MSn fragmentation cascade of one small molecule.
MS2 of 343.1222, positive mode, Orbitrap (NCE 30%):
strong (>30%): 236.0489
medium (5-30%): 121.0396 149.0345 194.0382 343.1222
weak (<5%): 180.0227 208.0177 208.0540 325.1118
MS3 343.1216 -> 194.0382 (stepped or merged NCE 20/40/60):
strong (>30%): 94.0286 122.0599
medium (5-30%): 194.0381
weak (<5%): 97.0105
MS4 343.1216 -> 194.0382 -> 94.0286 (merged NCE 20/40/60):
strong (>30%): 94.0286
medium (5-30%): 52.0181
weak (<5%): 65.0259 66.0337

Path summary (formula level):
C17H19N4O2S+ -(C9H11NO)-> C8H8N3OS+
Question: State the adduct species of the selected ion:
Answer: [M+H]+
Question: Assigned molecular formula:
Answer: C17H18N4O2S
Question: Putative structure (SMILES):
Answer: CCn1c(SCC(=O)Nc2ccccc2C)nnc1-c1ccco1
